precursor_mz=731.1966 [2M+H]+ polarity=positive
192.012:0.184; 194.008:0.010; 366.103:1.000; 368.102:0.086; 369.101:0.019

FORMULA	C18H15N5O2S
INSTRUMENT	Bruker timsTOF Pro 2
COLLISION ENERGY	stepped 20/40/60 eV
CCS	264.4
